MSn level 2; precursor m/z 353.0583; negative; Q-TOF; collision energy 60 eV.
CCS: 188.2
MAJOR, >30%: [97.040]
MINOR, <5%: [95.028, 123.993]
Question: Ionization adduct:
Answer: [M-H]-
Question: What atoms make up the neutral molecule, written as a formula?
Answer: C15H16Cl2N4O2
Question: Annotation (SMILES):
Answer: Cc1cc(NC(=O)NC2CCN(c3ccc(Cl)cc3Cl)C2)on1
Question: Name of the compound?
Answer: 1-[1-(2,4-dichlorophenyl)pyrrolidin-3-yl]-3-(3-methyl-1,2-oxazol-5-yl)urea
